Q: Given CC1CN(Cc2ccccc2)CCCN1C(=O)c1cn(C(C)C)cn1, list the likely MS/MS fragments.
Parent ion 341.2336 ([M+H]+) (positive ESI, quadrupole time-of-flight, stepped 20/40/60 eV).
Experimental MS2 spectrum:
mass_to_charge: 91.0547 | height: 29 / mass_to_charge: 95.0244 | height: 49 / mass_to_charge: 137.0713 | height: 54 / mass_to_charge: 194.1293 | height: 14 / mass_to_charge: 284.1762 | height: 17 / mass_to_charge: 341.2343 | height: 100
Collision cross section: 185.3
